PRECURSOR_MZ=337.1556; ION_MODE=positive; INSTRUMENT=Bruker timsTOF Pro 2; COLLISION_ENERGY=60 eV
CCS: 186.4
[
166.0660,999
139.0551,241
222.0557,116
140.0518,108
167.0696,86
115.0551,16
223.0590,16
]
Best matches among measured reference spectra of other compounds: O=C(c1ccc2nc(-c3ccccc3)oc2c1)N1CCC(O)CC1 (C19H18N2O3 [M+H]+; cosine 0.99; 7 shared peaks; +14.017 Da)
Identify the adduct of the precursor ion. [M+H]+
Possible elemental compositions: C20H20N2O3 (+2.8 ppm), C11H25N6O2PS (-4.2 ppm), C7H23Cl2FN10 (+4.5 ppm), C11H23F3N2O6 (-7.4 ppm), C10H24N8OS2 (-9.3 ppm); 52 CHNOPSFCl formulas within 10 ppm
Give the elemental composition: C20H20N2O3
Fragment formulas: 222.0557 C14H8NO2+; 166.0660 C12H8N+
Structure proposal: CC1(CNC(=O)c2ccc3nc(-c4ccccc4)oc3c2)CCCO1
